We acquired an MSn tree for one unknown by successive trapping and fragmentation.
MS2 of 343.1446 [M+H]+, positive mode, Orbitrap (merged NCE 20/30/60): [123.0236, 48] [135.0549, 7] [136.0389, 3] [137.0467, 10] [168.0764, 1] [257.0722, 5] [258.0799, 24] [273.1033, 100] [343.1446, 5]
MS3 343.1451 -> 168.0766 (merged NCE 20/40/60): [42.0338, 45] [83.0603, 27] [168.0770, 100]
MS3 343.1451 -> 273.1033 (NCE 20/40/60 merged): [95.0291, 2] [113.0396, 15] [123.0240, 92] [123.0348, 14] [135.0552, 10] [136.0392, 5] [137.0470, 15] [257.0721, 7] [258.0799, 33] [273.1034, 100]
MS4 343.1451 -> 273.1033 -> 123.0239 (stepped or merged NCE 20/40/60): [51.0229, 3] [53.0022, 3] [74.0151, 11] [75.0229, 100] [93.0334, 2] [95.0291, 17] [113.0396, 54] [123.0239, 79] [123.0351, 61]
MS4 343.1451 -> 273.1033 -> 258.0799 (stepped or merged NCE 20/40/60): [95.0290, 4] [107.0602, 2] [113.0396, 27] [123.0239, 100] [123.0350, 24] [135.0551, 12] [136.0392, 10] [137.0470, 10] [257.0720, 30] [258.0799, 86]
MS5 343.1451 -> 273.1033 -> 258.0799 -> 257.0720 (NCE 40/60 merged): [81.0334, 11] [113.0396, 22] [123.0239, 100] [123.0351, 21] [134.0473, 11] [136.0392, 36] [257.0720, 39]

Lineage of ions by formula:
C19H20FN2O3+ -(C4H6O)-> C15H14FN2O2+ -(C8H10N2O)-> C7H4FO+
C19H20FN2O3+ -(C4H6O)-> C15H14FN2O2+ -(CH3)-> C14H11FN2O2+ -(H)-> C14H10FN2O2+
Which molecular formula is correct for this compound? C19H19FN2O3. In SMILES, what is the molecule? CN1C(=O)C(C)(C)COc2cc(NC(=O)c3cccc(F)c3)ccc21.
